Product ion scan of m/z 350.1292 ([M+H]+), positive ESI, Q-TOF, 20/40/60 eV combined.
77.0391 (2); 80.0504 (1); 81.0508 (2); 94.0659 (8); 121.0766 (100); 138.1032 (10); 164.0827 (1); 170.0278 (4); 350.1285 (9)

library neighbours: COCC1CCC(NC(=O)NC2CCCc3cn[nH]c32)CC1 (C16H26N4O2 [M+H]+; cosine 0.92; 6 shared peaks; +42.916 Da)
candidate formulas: C23H15N3O (+1.2 ppm), C15H19N5O3S (+3.0 ppm), C10H20ClN9OS (+5.5 ppm), C15H22ClF2N3S (+8.1 ppm); 80 CHNOPSFCl formulas within 10 ppm
formula: C15H19N5O3S
fragments: 170.0278 C7H8NO2S+, 138.1032 C7H12N3+, 121.0766 C7H9N2+, 94.0659 C6H8N+
groups: sulfonamide, urea, benzene ring, pyrazole
smiles: NS(=O)(=O)c1cccc(CNC(=O)NC2CCCc3cn[nH]c32)c1
